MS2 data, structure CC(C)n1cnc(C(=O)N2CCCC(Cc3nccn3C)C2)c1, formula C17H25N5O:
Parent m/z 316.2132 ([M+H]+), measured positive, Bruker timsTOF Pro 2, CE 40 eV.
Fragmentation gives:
**s above 30% of base peak** 95.025 / 137.071 / 206.130 / 316.213
**m 5-30%** 163.124 / 180.151 / 274.167
**w below 5%** 121.077
